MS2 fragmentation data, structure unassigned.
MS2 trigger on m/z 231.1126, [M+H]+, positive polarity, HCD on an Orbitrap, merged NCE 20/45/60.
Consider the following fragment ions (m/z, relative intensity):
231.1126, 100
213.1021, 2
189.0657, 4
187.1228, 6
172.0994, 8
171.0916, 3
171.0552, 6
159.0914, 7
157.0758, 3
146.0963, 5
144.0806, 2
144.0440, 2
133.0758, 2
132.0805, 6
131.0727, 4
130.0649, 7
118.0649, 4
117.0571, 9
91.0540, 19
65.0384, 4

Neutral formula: C13H14N2O2
What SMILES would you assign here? CCc1c(C(=O)O)cnn1-c1ccccc1C
